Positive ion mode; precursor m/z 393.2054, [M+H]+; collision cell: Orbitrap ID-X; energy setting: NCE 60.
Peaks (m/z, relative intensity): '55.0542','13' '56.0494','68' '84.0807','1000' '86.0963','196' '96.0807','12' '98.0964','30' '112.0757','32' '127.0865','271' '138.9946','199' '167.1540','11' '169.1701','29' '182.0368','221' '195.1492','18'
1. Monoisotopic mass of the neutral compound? 392.1979
2. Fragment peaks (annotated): 182.0368 C9H9ClNO+, 127.0865 C6H11N2O+, 84.0807 C5H10N+
3. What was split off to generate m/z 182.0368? C11H21N3O
4. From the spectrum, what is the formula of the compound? C20H29ClN4O2
5. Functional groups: amide; tertiary amine; urea; benzene ring; piperidine; pyrrolidine; aryl chloride
6. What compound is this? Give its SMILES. O=C(NCCNC(=O)N1CCCC1CN1CCCCC1)c1ccccc1Cl
